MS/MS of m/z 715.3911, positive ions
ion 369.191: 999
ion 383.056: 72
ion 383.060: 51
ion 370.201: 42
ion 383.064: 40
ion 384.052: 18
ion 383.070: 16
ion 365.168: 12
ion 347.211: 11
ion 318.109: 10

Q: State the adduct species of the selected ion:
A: [2M+Na]+
Q: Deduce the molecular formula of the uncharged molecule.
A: C18H26N4O3
Q: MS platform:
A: Bruker timsTOF Pro 2
Q: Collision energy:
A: 20 eV
Q: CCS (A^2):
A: 263.9
